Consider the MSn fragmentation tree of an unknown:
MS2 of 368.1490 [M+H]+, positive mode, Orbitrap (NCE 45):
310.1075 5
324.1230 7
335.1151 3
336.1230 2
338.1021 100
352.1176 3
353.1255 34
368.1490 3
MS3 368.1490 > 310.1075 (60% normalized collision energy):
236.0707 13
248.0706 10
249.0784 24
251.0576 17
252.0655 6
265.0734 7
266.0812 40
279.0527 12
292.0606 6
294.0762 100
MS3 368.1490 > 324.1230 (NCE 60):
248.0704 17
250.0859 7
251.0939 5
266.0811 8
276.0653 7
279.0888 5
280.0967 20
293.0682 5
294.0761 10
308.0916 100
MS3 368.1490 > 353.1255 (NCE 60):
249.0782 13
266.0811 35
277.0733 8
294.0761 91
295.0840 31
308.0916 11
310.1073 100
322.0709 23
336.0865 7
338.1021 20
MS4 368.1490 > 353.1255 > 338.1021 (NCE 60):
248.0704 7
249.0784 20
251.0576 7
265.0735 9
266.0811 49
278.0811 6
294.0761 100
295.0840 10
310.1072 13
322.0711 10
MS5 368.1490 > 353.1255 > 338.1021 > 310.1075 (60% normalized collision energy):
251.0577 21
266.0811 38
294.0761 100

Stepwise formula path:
C21H22NO5+ -(C3H6O)-> C18H16NO4+
C21H22NO5+ -(C2H4O)-> C19H18NO4+
C21H22NO5+ -(CH3)-> C20H19NO5+ -(CH3)-> C19H16NO5+ -(CO)-> C18H16NO4+
FORMULA: C21H21NO5
SMILES: COc1cc2c(cc1OC)-c1cc3ccc(OC)c(OC)c3c(=O)n1CC2
NAME: Oxypalmatine
